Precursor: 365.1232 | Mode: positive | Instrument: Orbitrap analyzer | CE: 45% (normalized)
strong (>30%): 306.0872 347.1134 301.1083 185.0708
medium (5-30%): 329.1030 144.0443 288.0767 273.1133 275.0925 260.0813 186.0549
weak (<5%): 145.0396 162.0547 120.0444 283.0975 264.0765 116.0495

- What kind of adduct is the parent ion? [M+H]+
- Deduce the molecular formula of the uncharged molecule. C19H16N4O4
- Give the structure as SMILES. Cc1cc(Nc2ccccc2C(=O)O)nc(Nc2cccc(C(=O)O)c2)n1
